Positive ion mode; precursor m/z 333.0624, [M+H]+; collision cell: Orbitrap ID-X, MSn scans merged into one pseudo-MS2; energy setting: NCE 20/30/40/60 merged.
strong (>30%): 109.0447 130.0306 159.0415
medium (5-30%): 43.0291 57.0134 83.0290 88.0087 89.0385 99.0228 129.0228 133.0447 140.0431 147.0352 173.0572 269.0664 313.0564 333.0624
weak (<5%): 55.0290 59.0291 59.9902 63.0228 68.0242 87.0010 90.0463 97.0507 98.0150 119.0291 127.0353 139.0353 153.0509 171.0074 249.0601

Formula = C12H11F3N4O2S
Smiles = O(C)C(=O)Nc1nc(SCc2cccc(C(F)(F)F)c2)n[nH]1
